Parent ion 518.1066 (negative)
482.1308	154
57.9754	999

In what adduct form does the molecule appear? [M+Cl]-. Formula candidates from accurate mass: C23H22FN5O4S (-0.9 ppm), C15H31Cl2N3O10 (-3.0 ppm), C17H26F5NO7S (+4.5 ppm), C20H23ClF5N3O3 (+4.9 ppm); 174 CHNOPSFCl formulas within 5 ppm. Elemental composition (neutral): C23H22FN5O4S. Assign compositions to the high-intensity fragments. 482.1308 C23H21FN5O4S-. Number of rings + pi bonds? 15. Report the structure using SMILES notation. COc1ccc(NC(=O)C2CCN(C(=O)c3nnc(C(=O)Nc4ccc(F)cc4)s3)CC2)cc1. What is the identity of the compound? 1-{5-[(4-FLUOROPHENYL)CARBAMOYL]-1,3,4-THIADIAZOLE-2-CARBONYL}-N-(4-METHOXYPHENYL)PIPERIDINE-4-CARBOXAMIDE. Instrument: Orbitrap ID-X. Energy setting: merged NCE 15/20/60.
